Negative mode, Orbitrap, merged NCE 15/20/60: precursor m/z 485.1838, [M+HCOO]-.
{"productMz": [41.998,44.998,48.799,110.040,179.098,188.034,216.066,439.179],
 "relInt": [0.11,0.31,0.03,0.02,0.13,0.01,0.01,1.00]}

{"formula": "C23H25FN4O4", "smiles": "O=C(NC1CC(=O)N(c2ccc3c(c2)OCCO3)C1)N1CCN(c2ccc(F)cc2)CC1"}
